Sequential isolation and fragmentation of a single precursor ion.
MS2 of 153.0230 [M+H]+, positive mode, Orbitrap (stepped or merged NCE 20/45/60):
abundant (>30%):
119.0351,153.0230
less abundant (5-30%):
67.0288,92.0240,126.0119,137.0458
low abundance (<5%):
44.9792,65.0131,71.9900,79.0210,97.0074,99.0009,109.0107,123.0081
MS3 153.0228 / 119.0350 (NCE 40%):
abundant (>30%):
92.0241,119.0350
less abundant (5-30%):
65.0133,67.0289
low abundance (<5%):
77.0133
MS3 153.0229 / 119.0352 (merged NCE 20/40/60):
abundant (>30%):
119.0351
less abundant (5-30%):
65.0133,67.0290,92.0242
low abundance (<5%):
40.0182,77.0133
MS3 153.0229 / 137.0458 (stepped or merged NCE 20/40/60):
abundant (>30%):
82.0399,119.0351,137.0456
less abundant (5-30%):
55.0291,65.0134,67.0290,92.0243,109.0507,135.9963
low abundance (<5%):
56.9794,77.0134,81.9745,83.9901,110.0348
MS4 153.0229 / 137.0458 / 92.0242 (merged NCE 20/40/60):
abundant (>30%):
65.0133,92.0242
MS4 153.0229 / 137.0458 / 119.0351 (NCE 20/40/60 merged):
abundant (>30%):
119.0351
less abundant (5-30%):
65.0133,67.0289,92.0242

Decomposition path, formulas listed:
C5H5N4S+, minus H2S gives C5H3N4+
C5H5N4S+, minus H2S gives C5H3N4+
Q: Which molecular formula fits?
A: C5H4N4S
Q: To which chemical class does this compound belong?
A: Purines and purine derivatives
Q: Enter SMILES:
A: n1cnc(S)c2[nH]cnc12
Q: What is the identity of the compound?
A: mercaptopurine
